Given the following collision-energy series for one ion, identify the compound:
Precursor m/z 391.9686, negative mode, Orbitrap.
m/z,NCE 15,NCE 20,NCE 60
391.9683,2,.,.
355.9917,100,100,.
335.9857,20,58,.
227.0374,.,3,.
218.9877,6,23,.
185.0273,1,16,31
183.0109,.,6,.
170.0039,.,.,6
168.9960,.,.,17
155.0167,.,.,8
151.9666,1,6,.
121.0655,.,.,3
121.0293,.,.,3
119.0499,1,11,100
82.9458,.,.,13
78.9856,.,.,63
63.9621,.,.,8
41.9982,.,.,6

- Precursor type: [M+Cl]-
- Write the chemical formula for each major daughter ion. 355.9917 C12H13Cl2FNO4S-, 335.9857 C12H12Cl2NO4S-, 185.0273 C8H9O3S-, 168.9960 C7H5O3S-, 82.9458 CHCl2-, 78.9856 CH3O2S-
- Identify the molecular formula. C12H14Cl2FNO4S
- Compound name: Florfenicol
- Report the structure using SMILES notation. CS(=O)(=O)c1ccc(C(O)C(CF)NC(=O)C(Cl)Cl)cc1
